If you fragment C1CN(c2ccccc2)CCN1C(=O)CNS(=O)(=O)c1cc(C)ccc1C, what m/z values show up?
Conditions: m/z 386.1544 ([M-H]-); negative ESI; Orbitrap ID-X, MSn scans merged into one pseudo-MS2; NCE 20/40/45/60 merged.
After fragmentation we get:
big peaks [30-100%]: 63.9623 [O2S-],105.0709 [C8H9-],169.0324 [C8H9O2S-],386.1536 [C20H24N3O3S-]. mid-size peaks [5-30%]: 106.0658 [C7H8N-],239.1583.
